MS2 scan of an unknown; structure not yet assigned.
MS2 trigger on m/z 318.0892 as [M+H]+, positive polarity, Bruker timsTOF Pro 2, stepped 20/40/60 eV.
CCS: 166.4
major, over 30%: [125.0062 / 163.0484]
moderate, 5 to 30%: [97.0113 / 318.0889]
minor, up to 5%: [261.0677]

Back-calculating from [M+H]+, 318.0892 - 1.0073 yields a neutral mass of 317.0819 Da.
Formula: C13H14F3N3OS, +3.0 ppm, RDBE 7 (one of 62 candidates at 10 ppm).
Interpreting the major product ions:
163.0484 C6H6F3N2+, loss of C7H9NOS
125.0062 C6H5OS+, loss of C7H10F3N3
Fragment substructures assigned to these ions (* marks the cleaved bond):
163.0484 *Cc1nccn1CC(F)(F)F
125.0062 *C(=O)c1sccc1C
Hence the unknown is c1cnc(CN(C)C(=O)c2sccc2C)n1CC(F)(F)F, corresponding to C13H14F3N3OS.
